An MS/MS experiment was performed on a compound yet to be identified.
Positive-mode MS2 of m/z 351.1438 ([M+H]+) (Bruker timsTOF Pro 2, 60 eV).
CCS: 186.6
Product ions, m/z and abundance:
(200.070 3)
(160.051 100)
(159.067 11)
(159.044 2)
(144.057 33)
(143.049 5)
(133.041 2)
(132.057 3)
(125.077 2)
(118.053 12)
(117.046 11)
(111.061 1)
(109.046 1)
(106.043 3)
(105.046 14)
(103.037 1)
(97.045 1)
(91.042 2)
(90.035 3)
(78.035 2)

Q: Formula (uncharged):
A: C17H17F3N4O
Q: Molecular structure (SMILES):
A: FC(F)(F)C1CCC(Cc2nc(-c3ccnc4[nH]ccc34)no2)CC1
